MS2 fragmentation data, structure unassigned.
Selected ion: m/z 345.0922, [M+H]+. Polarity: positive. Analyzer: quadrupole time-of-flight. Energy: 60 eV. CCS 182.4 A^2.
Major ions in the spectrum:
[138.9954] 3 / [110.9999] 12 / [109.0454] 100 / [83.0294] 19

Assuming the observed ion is [M+H]+, M is 345.0922 - 1.0073 = 344.0849 Da.
Taking C17H14ClFN4O from the 104 candidates at 10 ppm (+2.6 ppm error, RDBE 12).
Working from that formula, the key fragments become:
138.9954 C7H4ClO+, loss of C10H11FN4
110.9999 C6H4Cl+, loss of C11H11FN4O
109.0454 C7H6F+, loss of C10H9ClN4O; fluorobenzyl
Matched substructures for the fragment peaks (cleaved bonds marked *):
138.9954 *C(=O)c1cccc(Cl)c1
110.9999 *c1cccc(Cl)c1
109.0454 *Cc1ccccc1F
Here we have 3-chloro-N-{1-[(2-fluorophenyl)methyl]-5-methyl-1H-1,2,3-triazol-4-yl}benzamide, C17H14ClFN4O, whose SMILES is Cc1c(NC(=O)c2cccc(Cl)c2)nnn1Cc1ccccc1F.
